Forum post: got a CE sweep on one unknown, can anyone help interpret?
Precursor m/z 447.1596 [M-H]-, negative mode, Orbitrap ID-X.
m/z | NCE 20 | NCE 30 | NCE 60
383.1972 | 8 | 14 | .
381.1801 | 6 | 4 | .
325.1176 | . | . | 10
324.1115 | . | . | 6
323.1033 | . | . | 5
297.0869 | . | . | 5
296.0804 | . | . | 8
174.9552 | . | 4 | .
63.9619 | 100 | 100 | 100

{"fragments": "383.1972 C22H27N2O4-; 63.9619 O2S-", "formula": "C22H28N2O6S", "smiles": "c1c(C(=O)Nc2ccc(N3CCCS3(=O)=O)cc2)cc(OCC)c(OCC)c1OCC"}
